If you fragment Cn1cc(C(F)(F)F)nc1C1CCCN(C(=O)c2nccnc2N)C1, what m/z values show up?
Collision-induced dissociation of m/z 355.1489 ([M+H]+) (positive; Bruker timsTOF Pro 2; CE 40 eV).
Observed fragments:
picco 94.0405: 36 C4H4N3+
picco 122.0354: 11 C5H4N3O+
picco 205.0953: 61 C9H12F3N2+
picco 217.0955: 13 C10H12F3N2+
picco 234.1218: 100 C10H15F3N3+
picco 240.0902: 9 C12H10N5O+
picco 295.1313: 20 C15H15N6O+
picco 315.1378: 18 C15H16FN6O+
